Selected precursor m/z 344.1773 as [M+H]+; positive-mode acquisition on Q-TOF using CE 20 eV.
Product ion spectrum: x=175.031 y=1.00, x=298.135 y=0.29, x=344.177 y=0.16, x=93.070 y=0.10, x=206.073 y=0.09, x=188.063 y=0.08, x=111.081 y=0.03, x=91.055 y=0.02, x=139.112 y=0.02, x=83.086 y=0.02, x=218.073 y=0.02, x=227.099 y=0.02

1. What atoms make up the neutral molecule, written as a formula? C19H22FN3O2
2. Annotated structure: CCOC1CC(N(C)C(=O)c2cc3nccnc3cc2F)C12CCC2
